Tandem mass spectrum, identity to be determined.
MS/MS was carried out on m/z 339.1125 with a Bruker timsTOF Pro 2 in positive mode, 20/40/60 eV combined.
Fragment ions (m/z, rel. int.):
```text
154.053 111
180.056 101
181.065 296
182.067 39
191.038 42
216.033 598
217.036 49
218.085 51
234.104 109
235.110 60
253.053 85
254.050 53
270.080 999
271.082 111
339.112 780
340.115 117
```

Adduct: [M+H]+
Formula: C17H15ClN6
Groups: nitrile; benzene ring; pyridine; piperidine; aryl chloride
Name: 6-chloro-4-[4-(1H-1,2,4-triazol-1-yl)piperidin-1-yl]quinoline-3-carbonitrile
Smiles: N#Cc1cnc2ccc(Cl)cc2c1N1CCC(n2cncn2)CC1
